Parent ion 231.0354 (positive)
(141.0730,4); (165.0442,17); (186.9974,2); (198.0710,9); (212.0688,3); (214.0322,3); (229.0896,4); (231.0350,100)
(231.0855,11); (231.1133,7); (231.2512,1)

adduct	[M]+
formula	C12H9NO2S
groups	carboxylic acid; benzene ring; indole; thiophene
name	8-methyl-8H-thieno[2,3-b]indole-2-carboxylic acid
smiles	Cn1c2ccccc2c2cc(C(=O)O)sc21
instrument	Orbitrap ID-X
collision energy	NCE 20%
